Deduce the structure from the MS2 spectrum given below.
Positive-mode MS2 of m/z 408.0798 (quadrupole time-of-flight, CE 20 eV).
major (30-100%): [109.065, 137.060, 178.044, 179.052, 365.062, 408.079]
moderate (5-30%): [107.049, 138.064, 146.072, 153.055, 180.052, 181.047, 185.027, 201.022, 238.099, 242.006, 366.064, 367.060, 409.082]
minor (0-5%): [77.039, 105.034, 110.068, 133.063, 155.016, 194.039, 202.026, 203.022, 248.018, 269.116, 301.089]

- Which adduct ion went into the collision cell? [M+H]+
- Calc. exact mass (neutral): 407.0722
- What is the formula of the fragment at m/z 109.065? C7H9O+
- Going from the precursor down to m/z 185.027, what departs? C8H9N5OS
- Class-specific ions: 77.039 = phenyl
- Which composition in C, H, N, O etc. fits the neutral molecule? C16H17N5O4S2
- Structure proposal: COc1ccc(OC)c(S(=O)(=O)Nc2cccc(-n3nnnc3SC)c2)c1
